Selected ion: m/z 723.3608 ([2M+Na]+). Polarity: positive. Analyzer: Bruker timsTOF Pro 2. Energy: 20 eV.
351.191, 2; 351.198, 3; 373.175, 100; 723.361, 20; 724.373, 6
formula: C19H22N6O
